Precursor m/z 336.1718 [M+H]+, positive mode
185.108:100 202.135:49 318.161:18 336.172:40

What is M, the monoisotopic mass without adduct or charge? 335.1634. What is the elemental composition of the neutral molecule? C20H21N3O2. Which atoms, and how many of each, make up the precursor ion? C20H22N3O2+. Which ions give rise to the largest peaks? 318.161 C20H20N3O+; 202.135 C12H16N3+; 185.108 C12H13N2+. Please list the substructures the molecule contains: amide, phenol, benzene ring, pyrazole. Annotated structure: c1cccc(CC(=O)NCc2ccccc2-n2nc(C)cc2C)c1O. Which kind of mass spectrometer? Bruker timsTOF Pro 2. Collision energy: 20 eV. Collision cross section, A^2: 179.1.
